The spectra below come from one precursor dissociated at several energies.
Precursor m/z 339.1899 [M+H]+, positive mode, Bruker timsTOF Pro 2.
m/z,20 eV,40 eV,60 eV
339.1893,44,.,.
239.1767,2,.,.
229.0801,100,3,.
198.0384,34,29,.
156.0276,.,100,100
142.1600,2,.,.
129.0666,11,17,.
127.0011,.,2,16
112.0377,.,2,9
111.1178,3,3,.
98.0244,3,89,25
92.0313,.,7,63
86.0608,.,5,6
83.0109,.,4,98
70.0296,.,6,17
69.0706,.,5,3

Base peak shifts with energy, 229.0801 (C7H12F3N2O3+) first, then 156.0276 (C4H5F3NO2+) at the top of the ramp.
1. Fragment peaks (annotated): 229.0801 C7H12F3N2O3+, 198.0384 C6H7F3NO3+, 156.0276 C4H5F3NO2+, 129.0666 C5H9N2O2+, 127.0011 C3H2F3O2+, 92.0313 C3H4F2N+, 83.0109 C2H2F3+, 70.0296 C3H4NO+
2. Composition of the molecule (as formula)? C15H25F3N2O3
3. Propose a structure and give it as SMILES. CN(C(=O)CCNC(=O)OCC(F)(F)F)C1CCCCCCC1
